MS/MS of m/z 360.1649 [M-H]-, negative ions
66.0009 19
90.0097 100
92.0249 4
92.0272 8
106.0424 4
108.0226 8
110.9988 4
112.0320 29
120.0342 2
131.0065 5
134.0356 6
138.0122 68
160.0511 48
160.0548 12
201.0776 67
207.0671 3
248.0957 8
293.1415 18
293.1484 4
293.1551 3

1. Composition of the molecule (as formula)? C18H21F2N5O
2. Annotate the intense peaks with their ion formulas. 293.1415 C17H17N4O-, 248.0957 C11H11FN5O-, 201.0776 C10H9N4O-, 160.0511 C8H6N3O-, 138.0122 C5HFN3O-, 134.0356 C6H4N3O-, 112.0320 C4H3FN3-, 90.0097 C4N3-
3. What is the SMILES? O=C(Nc1cnn(C(F)F)c1)N1CC2CN(Cc3ccccc3)CC2C1
4. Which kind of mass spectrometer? Bruker timsTOF Pro 2
5. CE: 60 eV
6. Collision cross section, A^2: 189.8
